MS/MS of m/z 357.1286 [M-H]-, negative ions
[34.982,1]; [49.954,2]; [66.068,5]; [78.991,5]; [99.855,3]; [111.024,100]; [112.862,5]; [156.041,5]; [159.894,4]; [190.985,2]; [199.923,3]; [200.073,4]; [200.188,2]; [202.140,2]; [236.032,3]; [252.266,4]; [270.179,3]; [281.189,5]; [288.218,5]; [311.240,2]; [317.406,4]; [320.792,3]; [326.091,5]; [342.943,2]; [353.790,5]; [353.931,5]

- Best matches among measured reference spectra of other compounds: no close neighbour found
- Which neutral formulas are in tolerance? C16H23FN2O4S (-1.1 ppm), C11H18F4N6O3 (-5.0 ppm), C19H19FN2O4 (+8.4 ppm); 90 CHNOPSFCl formulas within 10 ppm
- Molecular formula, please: C16H23FN2O4S
- Degrees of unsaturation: 6
- Annotation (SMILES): CCC(CNC(=O)N1CCS(=O)(=O)CC1C)Oc1cccc(F)c1
- Instrument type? Bruker timsTOF Pro 2
- CE: 20/40/60 eV combined
- CCS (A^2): 204.6
